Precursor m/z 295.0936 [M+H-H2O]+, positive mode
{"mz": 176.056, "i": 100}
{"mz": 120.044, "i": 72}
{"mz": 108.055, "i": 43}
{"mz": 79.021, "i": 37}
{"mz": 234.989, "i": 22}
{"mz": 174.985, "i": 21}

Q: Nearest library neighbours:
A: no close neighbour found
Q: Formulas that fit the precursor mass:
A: C14H12N6O3 (-0.6 ppm), C11H16ClF3N4O (+1.3 ppm), C19H14F2O2 (+2.2 ppm), C9H15F3N6OS (-3.6 ppm), C19H17FOS (-4.9 ppm); 30 CHNOPSFCl formulas within 5 ppm
Q: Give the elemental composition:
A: C14H12N6O3
Q: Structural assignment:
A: Nc1nc(=O)c2nc(CNc3ccc(C(=O)O)cc3)cnc2[nH]1
Q: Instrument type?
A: Orbitrap ID-X
Q: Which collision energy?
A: 45% (normalized)
